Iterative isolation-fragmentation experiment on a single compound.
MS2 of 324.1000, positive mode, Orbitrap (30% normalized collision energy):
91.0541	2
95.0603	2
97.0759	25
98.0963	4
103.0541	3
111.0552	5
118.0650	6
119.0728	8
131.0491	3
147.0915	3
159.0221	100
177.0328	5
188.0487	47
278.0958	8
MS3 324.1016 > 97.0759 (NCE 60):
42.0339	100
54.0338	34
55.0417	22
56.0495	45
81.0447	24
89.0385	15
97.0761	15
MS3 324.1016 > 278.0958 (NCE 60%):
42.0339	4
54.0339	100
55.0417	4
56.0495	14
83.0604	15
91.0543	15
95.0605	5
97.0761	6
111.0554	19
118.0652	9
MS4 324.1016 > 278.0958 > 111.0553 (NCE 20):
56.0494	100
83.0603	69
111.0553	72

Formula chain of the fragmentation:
C14H18N3O4S+ -(C9H9NO4S)-> C5H9N2+
C14H18N3O4S+ -(CH2O2)-> C13H16N3O2S+
ADDUCT	[M+H]+
FORMULA	C14H17N3O4S
SMILES	Cc1cnn(C)c1S(=O)(=O)NCC(C(=O)O)c1ccccc1
